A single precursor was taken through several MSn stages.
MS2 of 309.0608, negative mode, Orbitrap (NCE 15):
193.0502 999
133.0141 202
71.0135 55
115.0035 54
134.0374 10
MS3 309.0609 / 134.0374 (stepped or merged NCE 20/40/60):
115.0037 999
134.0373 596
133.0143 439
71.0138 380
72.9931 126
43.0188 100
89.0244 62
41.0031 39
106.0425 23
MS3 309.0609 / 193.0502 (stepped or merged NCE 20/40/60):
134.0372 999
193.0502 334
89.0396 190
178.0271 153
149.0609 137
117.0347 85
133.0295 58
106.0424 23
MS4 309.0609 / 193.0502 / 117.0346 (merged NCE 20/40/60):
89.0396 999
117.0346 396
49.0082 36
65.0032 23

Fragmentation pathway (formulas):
C14H13O8-, minus C6H7O6 gives C8H6O2-
C14H13O8-, minus C4H4O4 gives C10H9O4-, minus C2H4O3 gives C8H5O-
Adduct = [M-H]-
Formula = C14H14O8
Np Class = Shikimates and Phenylpropanoids / Phenylpropanoids (C6-C3) / Cinnamic acids and derivatives
Smiles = COc1cc(C=CC(=O)OC(CC(=O)O)C(=O)O)ccc1O
Name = feruloyl malate
Main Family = Fabaceae
